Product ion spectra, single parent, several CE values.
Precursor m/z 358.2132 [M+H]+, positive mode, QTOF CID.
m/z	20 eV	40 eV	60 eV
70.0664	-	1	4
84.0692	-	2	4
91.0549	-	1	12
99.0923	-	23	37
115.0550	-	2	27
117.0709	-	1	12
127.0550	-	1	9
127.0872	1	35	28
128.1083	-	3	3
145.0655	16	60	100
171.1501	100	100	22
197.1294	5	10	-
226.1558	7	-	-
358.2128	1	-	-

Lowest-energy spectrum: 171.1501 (C9H19N2O+) on top. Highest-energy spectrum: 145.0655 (C10H9O+) on top.
{"fragments": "171.1501 C9H19N2O+; 145.0655 C10H9O+; 127.0872 C6H11N2O+; 117.0709 C9H9+; 115.0550 C9H7+; 99.0923 C5H11N2+; 91.0549 C7H7+", "formula": "C20H27N3O3", "smiles": "Cc1c(CNC(=O)N2CCN(CC3CCOC3)CC2)oc2ccccc12", "name": "N-[(3-methyl-1-benzofuran-2-yl)methyl]-4-[(oxolan-3-yl)methyl]piperazine-1-carboxamide"}
